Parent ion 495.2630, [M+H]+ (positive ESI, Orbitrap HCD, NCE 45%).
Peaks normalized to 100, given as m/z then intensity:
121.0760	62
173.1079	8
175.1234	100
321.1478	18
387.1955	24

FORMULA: C28H30N8O
SMILES: c1cncc(CN2CCC(n3ncc4c(N5CCOCC5)nc(-c5ccc6[nH]ccc6c5)nc43)CC2)c1
